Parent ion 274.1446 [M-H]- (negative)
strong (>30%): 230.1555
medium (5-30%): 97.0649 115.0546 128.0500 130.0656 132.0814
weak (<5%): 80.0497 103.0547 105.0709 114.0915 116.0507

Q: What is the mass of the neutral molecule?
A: 275.1521
Q: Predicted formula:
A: C16H21NO3
Q: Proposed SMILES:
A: CC(C)(C)CC(=O)N1CCCc2c(C(=O)O)cccc21
Q: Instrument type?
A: Bruker timsTOF Pro 2
Q: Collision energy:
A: 40 eV
Q: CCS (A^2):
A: 173.0
